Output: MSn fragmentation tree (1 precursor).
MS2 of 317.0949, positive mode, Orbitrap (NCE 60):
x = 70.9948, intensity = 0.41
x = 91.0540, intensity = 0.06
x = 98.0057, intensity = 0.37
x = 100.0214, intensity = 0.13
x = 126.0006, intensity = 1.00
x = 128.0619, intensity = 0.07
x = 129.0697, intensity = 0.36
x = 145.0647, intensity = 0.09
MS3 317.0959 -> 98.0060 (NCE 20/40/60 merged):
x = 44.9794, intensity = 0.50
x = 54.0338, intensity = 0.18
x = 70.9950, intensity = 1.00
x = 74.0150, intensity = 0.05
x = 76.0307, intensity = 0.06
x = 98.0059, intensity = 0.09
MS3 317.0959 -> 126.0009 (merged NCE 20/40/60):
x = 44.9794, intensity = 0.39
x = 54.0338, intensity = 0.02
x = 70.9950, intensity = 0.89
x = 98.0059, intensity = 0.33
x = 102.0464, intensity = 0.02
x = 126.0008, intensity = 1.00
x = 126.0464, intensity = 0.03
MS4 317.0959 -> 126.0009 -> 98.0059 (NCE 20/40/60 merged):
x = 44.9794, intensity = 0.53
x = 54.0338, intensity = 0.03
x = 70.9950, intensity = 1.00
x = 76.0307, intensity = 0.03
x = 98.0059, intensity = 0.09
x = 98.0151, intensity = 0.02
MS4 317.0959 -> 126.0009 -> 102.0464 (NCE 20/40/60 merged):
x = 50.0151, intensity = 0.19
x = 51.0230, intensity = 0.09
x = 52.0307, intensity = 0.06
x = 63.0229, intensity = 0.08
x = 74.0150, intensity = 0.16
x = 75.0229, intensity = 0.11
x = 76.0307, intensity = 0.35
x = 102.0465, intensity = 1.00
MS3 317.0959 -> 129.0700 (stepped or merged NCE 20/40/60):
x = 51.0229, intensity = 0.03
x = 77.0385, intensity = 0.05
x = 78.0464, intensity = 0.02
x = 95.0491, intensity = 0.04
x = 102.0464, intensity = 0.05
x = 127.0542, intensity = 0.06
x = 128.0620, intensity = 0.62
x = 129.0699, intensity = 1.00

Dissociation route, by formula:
C16H17N2O3S+ -(C12H13NO3)-> C4H4NS+
C16H17N2O3S+ -(C11H13NO2)-> C5H4NOS+ -(CO)-> C4H4NS+
C16H17N2O3S+ -(C6H8N2O3S)-> C10H9+
By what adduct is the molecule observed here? [M+H]+. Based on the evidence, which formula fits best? C16H16N2O3S. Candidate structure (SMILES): Cc1ncsc1C(=O)N1CC(C(=O)O)C(c2ccccc2)C1.
